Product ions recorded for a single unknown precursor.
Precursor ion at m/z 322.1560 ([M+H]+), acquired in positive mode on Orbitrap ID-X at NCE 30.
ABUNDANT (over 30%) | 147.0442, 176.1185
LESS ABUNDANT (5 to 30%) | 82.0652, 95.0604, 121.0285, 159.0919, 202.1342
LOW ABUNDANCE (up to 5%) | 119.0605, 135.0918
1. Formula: C19H19N3O2
2. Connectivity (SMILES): O=C(C=CN1CC2CC1CN2c1ccccn1)c1ccccc1O
